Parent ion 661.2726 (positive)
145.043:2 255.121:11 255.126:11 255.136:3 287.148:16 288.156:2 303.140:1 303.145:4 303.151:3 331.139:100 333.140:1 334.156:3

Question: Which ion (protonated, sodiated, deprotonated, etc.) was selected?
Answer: [2M+H]+
Question: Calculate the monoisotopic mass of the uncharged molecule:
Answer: 330.1328
Question: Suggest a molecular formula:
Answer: C16H18N4O4
Question: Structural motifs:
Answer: carboxylic acid, amide, methoxy, benzene ring, pyrrolidine
Question: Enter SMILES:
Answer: COCC1(C(=O)O)CCCN1C(=O)c1ccc(-n2cnnc2)cc1
Question: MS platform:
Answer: Bruker timsTOF Pro 2
Question: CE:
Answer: stepped 20/40/60 eV
